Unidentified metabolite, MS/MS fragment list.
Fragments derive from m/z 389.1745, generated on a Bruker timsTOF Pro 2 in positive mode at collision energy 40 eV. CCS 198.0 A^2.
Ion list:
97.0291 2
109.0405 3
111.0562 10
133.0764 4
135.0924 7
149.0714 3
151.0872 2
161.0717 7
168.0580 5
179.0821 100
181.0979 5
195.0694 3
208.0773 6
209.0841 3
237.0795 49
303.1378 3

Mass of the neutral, [M+H]+ basis: 389.1745 - 1.0073 = 388.1672 Da
Formula: C20H25ClN4O2, +1.6 ppm, RDBE 10 (one of 107 candidates at 10 ppm).
Main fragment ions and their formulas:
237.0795 C12H14ClN2O+, loss of C8H12N2O
179.0821 C9H11N2O2+, loss of C11H15ClN2
161.0717 C9H9N2O+, loss of C11H17ClN2O
135.0924 C8H11N2+, loss of C12H15ClN2O2
111.0562 C5H7N2O+, loss of C15H19ClN2O
Annotated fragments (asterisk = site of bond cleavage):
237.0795 *C(=O)N1CCN(c2cc(Cl)ccc2C)CC1
179.0821 *C(=O)C1CCOC1c1nccn1C
Assigned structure Cc1ccc(Cl)cc1N1CCN(C(=O)C2CCOC2c2nccn2C)CC1; molecular formula C20H25ClN4O2.
